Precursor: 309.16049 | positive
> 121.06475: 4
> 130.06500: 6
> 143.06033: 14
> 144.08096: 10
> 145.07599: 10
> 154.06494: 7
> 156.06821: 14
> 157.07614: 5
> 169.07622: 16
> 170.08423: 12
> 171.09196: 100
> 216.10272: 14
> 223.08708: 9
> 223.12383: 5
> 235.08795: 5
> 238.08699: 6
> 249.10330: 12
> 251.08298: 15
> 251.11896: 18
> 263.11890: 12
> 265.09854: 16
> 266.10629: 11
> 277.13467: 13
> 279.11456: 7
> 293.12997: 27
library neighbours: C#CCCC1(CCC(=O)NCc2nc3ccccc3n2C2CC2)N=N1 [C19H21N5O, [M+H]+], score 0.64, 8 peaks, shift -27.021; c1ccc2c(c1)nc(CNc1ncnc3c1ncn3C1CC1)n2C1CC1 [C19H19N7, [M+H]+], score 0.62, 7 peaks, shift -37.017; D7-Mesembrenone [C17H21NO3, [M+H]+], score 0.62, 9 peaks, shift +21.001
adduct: [M+H]+
candidate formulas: C10H22FN6O2P (+2.0 ppm), C19H20N2O2 (+2.4 ppm), C9H21FN8OS (-3.5 ppm); 14 CHNOPSFCl formulas within 5 ppm
formula: C19H20N2O2
precursor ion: C19H21N2O2+
fragments: 293.12997 C18H17N2O2+, 265.09854 C16H13N2O2+, 251.11896 C16H15N2O+, 251.08298 C15H11N2O2+, 216.10272 C13H14NO2+, 171.09196 C11H11N2+, 169.07622 C11H9N2+, 156.06821 C10H8N2+
name: Gts-21
smiles: c1ccncc1C1=NCCCC1=Cc1ccc(OC)cc1OC
instrument: Orbitrap ID-X
collision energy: NCE 60
